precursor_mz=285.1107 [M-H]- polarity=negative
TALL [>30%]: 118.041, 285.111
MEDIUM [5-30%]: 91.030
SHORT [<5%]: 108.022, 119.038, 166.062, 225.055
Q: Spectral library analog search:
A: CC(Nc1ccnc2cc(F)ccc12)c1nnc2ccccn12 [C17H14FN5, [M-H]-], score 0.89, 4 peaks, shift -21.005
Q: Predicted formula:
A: C13H14N6O2
Q: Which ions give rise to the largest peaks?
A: 166.062 C7H8N3O2-; 118.041 C6H4N3-; 91.030 C5H3N2-
Q: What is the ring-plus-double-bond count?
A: 10
Q: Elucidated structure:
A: COCCn1ccc(NC(=O)c2ccc3nncn3c2)n1
Q: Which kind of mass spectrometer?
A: Bruker timsTOF Pro 2
Q: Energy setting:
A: stepped 20/40/60 eV
Q: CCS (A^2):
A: 173.3
